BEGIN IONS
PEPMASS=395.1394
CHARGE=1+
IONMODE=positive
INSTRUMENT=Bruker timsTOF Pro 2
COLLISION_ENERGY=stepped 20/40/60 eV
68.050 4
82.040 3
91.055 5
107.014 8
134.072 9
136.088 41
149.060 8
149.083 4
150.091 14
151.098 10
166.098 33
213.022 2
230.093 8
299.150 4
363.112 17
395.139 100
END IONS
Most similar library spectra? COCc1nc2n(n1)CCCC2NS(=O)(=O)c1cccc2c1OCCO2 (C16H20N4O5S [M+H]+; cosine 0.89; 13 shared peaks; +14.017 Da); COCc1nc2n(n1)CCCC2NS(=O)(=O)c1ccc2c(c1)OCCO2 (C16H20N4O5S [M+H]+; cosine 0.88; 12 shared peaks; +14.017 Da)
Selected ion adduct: [M+H]+
Formula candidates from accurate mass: C25H18N2O3 (+1.0 ppm), C17H22N4O5S (+2.6 ppm), C16H27Cl2F3O3 (+8.1 ppm), C13H15F5N8O (+8.2 ppm); 157 CHNOPSFCl formulas within 10 ppm
What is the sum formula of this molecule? C17H22N4O5S
Count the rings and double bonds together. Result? 9
Top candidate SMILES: n1c(COC)nn2c1C(NS(=O)(=O)c1ccc3c(c1)OCCCO3)CCC2
